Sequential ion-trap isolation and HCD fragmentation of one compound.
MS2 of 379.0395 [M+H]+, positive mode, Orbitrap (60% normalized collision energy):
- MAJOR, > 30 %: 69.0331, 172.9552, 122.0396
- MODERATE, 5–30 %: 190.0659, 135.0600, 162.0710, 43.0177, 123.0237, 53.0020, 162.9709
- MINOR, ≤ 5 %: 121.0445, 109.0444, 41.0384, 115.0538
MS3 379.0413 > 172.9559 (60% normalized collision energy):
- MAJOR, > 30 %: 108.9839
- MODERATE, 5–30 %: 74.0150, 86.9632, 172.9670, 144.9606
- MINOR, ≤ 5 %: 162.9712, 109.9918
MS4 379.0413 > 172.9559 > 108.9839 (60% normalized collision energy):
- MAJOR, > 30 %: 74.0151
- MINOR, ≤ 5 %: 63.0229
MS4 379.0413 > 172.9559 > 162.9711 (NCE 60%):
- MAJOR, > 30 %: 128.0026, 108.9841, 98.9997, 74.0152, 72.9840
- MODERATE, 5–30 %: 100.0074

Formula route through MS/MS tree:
C18H14Cl2FN2O2+ -(C11H11FN2O)-> C7H3Cl2O+ -(CHClO)-> C6H2Cl+
- Elemental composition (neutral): C18H13Cl2FN2O2
- Proposed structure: c1ccc(C(=O)NCCc2coc(-c3ccc(F)cc3)n2)c(Cl)c1Cl
